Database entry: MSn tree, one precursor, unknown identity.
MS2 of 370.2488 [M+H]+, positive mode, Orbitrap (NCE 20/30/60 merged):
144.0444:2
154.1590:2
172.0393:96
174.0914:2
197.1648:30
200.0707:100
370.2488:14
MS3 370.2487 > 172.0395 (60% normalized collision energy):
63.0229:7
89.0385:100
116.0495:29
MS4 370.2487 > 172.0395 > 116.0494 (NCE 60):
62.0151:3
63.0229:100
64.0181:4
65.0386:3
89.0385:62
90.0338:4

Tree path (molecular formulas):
C22H32N3O2+ -(C12H26N2)-> C10H6NO2+ -(C2O2)-> C8H6N+
1. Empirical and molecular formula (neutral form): C22H31N3O2
2. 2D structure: CCCCN1CCC(CNC(=O)c2c3n(c4ccccc24)CCCO3)CC1
3. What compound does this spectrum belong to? Piboserod
